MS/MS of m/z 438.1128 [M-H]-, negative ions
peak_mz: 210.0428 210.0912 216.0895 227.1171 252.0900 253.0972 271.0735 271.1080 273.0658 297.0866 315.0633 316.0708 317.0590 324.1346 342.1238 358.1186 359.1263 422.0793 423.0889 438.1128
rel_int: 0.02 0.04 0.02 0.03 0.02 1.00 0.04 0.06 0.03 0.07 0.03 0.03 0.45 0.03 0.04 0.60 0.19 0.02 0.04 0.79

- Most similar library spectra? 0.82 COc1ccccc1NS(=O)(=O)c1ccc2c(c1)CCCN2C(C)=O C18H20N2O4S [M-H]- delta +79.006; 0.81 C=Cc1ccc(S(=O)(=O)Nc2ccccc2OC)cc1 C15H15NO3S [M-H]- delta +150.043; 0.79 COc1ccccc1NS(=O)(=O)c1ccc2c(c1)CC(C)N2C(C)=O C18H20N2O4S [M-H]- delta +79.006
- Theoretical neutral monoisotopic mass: 439.1202
- Anyone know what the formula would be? C22H21N3O5S
- Main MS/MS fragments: 423.0889 C21H17N3O5S-; 317.0590 C15H13N2O4S-; 253.0972 C15H13N2O2-
- Propose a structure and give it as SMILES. CCCN1C(=O)c2cc(S(=O)(=O)Nc3ccccc3OC)ccc2Oc2cccnc21
- Instrument: Orbitrap ID-X
- Which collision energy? NCE 20/45/60 merged
